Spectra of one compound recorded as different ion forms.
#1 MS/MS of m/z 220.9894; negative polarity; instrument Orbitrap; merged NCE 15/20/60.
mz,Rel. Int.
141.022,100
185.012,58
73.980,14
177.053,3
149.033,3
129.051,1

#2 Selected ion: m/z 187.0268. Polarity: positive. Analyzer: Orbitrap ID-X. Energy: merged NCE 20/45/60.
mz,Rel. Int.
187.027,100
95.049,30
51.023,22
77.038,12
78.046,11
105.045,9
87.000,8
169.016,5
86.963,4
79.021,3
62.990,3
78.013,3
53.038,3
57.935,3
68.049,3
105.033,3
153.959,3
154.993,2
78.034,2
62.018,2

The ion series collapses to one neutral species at 186.0200 from 220.9894 as [M+Cl]-; 186.0195 from 187.0268 as [M+H]+.
State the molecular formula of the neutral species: C7H7ClN2O2. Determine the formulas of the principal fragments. from the [M+Cl]- precursor, 185.012 C7H6ClN2O2-; 141.022 C6H6ClN2-. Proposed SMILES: O=C(O)c1n[nH]c(C2CC2)c1Cl.
